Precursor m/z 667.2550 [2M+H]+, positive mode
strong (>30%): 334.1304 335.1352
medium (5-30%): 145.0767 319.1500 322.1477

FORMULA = C18H15N5O2
PRECURSOR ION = C36H31N10O4+
FRAGMENTS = 334.1304 C18H16N5O2+, 145.0767 C9H9N2+
SMILES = O=C(NCCc1ccc2[nH]ncc2c1)c1n[nH]c2ccccc2c1=O
NAME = N-[2-(1H-indazol-5-yl)ethyl]-4-oxo-1,4-dihydrocinnoline-3-carboxamide
INSTRUMENT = Bruker timsTOF Pro 2
COLLISION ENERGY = 40 eV
CCS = 239.4
